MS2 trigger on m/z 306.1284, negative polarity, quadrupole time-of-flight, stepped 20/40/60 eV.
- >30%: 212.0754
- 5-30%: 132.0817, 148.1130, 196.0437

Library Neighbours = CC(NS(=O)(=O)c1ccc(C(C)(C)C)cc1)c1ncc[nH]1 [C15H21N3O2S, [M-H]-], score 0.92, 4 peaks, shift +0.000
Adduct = [M-H]-
Candidate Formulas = C9H20F3N3O5 (+0.6 ppm), C15H21N3O2S (+0.7 ppm), C23H17N (-1.4 ppm), C17H19F2NO2 (-8.8 ppm), C11H17N9S (+9.5 ppm); 31 CHNOPSFCl formulas within 10 ppm
Formula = C15H21N3O2S
Precursor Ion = C15H20N3O2S-
Groups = sulfonamide, benzene ring, pyrazole
Smiles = CC(NS(=O)(=O)c1ccc(C(C)(C)C)cc1)c1cc[nH]n1
